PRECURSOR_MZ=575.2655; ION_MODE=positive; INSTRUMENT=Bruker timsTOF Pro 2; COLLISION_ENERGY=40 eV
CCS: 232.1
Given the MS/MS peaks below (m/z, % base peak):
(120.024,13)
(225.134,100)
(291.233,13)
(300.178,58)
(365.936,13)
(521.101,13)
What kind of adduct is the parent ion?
[2M+Na]+
Monoisotopic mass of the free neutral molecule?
276.1386
Suggest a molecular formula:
C14H17FN4O
